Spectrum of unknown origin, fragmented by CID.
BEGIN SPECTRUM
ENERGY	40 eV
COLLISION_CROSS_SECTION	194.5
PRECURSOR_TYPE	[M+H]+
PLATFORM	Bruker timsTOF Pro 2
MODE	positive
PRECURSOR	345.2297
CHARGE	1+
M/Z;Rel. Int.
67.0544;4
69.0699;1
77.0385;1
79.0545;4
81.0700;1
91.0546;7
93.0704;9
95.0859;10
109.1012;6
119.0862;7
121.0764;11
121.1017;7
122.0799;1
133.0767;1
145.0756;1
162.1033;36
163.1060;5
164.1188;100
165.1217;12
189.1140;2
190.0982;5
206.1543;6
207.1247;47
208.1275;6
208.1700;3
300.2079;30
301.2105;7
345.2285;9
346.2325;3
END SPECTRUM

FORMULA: C19H28N4O2
SMILES: NC(=O)c1cc(N2CCN(C(=O)CCC3CCCCC3)CC2)ccn1
